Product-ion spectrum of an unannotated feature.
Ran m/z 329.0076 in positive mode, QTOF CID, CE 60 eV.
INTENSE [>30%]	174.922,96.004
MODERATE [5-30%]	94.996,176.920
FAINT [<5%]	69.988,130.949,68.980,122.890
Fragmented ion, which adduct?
[M+H]+
Identify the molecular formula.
C11H13BrN4OS
Which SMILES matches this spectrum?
n1nn(Cc2ccc(Br)s2)cc1CN(C)C(C)=O
Known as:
N-({1-[(5-bromothiophen-2-yl)methyl]-1H-1,2,3-triazol-4-yl}methyl)-N-methylacetamide
